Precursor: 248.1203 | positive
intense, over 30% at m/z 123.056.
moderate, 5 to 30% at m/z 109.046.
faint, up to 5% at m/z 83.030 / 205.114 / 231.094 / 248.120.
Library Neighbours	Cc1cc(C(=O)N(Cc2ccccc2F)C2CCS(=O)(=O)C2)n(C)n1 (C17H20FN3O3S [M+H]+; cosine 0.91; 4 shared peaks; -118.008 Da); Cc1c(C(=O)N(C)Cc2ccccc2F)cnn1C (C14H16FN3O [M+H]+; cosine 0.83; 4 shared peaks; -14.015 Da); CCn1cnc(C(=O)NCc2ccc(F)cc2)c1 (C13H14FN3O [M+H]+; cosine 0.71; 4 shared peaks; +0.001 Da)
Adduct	[M+H]+
Formula	C13H14FN3O
Fragments	123.056 C6H7N2O+; 109.046 C7H6F+
Diagnostic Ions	109.046 = fluorobenzyl
Smiles	Cc1cc(C(=O)NCc2cccc(F)c2)nn1C
Name	N-[(3-fluorophenyl)methyl]-1,5-dimethyl-1H-pyrazole-3-carboxamide
Instrument	Bruker timsTOF Pro 2
Collision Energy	20/40/60 eV combined
Ccs	157.8
